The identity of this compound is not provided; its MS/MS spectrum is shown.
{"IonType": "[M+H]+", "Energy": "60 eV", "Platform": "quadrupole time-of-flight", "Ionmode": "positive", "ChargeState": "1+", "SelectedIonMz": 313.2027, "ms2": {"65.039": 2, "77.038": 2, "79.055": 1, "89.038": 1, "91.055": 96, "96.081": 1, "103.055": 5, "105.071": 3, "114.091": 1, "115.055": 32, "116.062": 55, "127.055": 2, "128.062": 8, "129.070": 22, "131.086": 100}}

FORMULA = C18H24N4O
NAME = 1-[(2,3-dihydro-1H-inden-5-yl)methyl]-3-[(1H-1,2,3-triazol-1-yl)methyl]piperidin-3-ol
SMILES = OC1(Cn2ccnn2)CCCN(Cc2ccc3c(c2)CCC3)C1
